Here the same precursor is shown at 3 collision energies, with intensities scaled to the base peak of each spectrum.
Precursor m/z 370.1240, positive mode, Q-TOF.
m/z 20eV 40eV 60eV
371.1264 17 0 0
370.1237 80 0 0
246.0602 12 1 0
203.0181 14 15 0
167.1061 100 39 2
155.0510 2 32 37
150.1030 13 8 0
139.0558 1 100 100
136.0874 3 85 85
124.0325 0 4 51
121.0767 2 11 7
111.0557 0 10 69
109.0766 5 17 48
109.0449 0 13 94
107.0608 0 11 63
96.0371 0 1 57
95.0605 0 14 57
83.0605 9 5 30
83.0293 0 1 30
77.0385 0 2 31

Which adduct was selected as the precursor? [M+H]+
Annotate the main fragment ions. 246.0602 C10H13FNO3S+, 203.0181 C8H8FO3S+, 150.1030 C8H12N3+, 139.0558 C8H8FO+, 136.0874 C7H10N3+, 111.0557 C5H7N2O+, 109.0766 C6H9N2+, 109.0449 C7H6F+
Empirical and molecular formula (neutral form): C16H20FN3O4S
SMILES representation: COc1ccc(S(=O)(=O)N2CCOC(c3cnn(C)c3)C2)c(C)c1F
